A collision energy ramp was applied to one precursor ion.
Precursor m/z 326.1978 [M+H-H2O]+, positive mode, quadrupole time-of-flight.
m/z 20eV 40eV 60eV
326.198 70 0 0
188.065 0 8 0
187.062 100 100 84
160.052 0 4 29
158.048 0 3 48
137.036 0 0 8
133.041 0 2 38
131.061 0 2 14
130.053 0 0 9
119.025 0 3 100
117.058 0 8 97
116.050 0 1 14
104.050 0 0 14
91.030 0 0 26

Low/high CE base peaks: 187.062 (C9H7N4O+) / 119.025 (C6H3N2O+).
Top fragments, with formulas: 187.062 C9H7N4O+; 133.041 C7H5N2O+; 131.061 C8H7N2+; 119.025 C6H3N2O+; 117.058 C8H7N+; 116.050 C8H6N+; 104.050 C7H6N+; 91.030 C5H3N2+
Determine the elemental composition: C18H25N5O2
Which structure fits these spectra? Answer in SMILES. CCOCC1(c2nc(-c3cccc(N4CCN(C)CC4)n3)no2)CC1
Record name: 1-(6-{5-[1-(ethoxymethyl)cyclopropyl]-1,2,4-oxadiazol-3-yl}pyridin-2-yl)-4-methylpiperazine
